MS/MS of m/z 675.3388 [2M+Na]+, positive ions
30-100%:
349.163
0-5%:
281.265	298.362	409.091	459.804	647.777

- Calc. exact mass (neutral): 326.1743
- Molecular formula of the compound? C18H22N4O2
- Fragment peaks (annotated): 349.163 C18H22N4NaO2+
- Instrument: Bruker timsTOF Pro 2
- Collision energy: 20 eV
- CCS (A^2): 251.8
